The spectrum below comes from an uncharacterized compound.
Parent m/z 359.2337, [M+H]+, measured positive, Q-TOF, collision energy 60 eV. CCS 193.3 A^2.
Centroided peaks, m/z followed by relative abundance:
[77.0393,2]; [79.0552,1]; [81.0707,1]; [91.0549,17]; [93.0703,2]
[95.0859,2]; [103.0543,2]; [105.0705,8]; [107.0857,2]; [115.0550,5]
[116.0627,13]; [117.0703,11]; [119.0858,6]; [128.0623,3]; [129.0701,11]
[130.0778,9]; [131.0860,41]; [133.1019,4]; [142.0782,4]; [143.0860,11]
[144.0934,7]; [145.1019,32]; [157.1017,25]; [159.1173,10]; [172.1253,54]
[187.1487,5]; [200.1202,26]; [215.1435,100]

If [M+H]+ is correct, the neutral compound is 359.2337 - 1.0073 = 358.2264 Da.
Elemental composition C21H30N2O3 (+2.2 ppm, RDBE 8), picked from 29 formulas within 10 ppm.
Key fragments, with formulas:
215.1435 C15H19O+, loss of C6H12N2O2
200.1202 C14H16O+, loss of C7H15N2O2
172.1253 C13H16+, loss of C8H15N2O3
157.1017 C12H13+, loss of C9H18N2O3
145.1019 C11H13+, loss of C10H18N2O3
143.0860 C11H11+, loss of C10H20N2O3
131.0860 C10H11+, loss of C11H20N2O3
129.0701 C10H9+, loss of C11H22N2O3
116.0627 C9H8+, loss of C12H23N2O3
Answer: 2-[4-(5,5,8,8-tetramethyl-5,6,7,8-tetrahydronaphthalene-2-carbonyl)morpholin-3-yl]acetamide; C21H30N2O3; CC1(C)CCC(C)(C)c2cc(C(=O)N3CCOCC3CC(N)=O)ccc21
